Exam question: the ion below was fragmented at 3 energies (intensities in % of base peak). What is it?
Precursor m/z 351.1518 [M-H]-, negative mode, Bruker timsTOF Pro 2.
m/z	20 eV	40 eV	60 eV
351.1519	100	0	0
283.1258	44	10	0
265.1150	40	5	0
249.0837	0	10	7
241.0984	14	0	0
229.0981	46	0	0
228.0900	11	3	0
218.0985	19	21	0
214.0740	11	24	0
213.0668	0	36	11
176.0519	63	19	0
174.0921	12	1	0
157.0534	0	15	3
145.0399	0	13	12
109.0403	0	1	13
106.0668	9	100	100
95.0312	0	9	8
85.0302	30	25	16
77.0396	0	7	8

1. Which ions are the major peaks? 283.1258 C17H16FN2O-; 265.1150 C17H14FN2-; 249.0837 C16H10FN2-; 241.0984 C14H13N2O2-; 229.0981 C13H13N2O2-; 228.0900 C13H12N2O2-; 214.0740 C12H10N2O2-; 213.0668 C12H9N2O2-
2. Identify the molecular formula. C21H21FN2O2
3. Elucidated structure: CN(C(=O)C1CC1)c1ccccc1C(=O)NC1CC1c1ccc(F)cc1
